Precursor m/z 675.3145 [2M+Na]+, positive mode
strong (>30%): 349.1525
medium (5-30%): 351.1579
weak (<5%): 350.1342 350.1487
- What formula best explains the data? C19H22N2O3
- Annotated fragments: 349.1525 C19H22N2NaO3+
- Instrument: Bruker timsTOF Pro 2
- Collision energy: 40 eV
- CCS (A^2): 261.9
